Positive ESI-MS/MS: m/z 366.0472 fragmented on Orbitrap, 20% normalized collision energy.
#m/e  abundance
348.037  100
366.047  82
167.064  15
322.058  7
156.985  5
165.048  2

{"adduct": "[M+H]+", "formula": "C16H13ClFN3O2S", "neutral_losses": "H2O (water) to 348.037", "rdbe": "11", "smiles": "Cc1nc2sc(C)c(C)n2c(=O)c1NC(=O)c1c(F)cccc1Cl"}
